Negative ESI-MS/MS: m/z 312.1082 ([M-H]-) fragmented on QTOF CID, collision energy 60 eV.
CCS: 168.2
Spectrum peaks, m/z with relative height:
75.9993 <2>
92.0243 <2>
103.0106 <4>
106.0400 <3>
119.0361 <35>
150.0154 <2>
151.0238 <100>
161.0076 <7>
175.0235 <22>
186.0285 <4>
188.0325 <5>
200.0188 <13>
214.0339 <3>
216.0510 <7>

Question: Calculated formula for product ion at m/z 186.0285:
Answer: C7H3F3N3-
Question: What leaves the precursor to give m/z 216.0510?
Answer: C6H8O
Question: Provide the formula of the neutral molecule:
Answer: C13H14F3N5O
Question: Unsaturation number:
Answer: 8
Question: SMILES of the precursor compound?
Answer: Cc1cc(NC2C=CC(CO)C2)n2nc(C(F)(F)F)nc2n1
